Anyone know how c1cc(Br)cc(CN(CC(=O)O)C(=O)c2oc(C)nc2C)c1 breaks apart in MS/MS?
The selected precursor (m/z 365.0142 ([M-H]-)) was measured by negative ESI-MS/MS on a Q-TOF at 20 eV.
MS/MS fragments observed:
78.9188 [44] Br-
168.9660 [39] C7H6Br-
205.9617 [8] C9H5BrN-
223.9717 [27] C9H7BrNO-
279.9980 [48]
303.0137 [19] C14H12BrN2O-
321.0254 [25] C14H14BrN2O2-
365.0144 [100] C15H14BrN2O4-
